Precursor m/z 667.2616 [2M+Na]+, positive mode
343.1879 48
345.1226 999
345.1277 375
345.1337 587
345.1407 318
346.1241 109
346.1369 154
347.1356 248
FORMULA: C16H22N2O3S
INSTRUMENT: Bruker timsTOF Pro 2
COLLISION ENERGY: 20 eV
CCS: 244.9
